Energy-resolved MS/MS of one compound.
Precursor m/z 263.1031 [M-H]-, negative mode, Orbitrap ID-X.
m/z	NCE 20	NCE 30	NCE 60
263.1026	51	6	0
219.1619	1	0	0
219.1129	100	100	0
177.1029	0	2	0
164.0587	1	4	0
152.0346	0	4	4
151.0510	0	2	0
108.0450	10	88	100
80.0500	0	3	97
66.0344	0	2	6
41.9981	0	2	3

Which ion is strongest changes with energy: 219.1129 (C12H15N2O2-) at the low end, 108.0450 (C6H6NO-) at the high end.
fragments	219.1129 C12H15N2O2-; 108.0450 C6H6NO-; 80.0500 C5H6N-
formula	C13H16N2O4
smiles	Cn1ccc(C(=O)N2CCCC(C(=O)O)C2)cc1=O
